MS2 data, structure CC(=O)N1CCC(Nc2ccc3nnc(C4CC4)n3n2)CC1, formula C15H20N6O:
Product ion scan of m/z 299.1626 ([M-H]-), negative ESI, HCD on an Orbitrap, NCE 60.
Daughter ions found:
- Mid-size peaks, 5-30%: 64.0188 [C4H2N-], 78.0219, 132.0562, 147.0672 [C7H7N4-], 200.0937 [C10H10N5-], 257.1515 [C13H17N6-]
- Big peaks, above 30% of base peak: 159.0671 [C8H7N4-], 174.0780 [C8H8N5-]
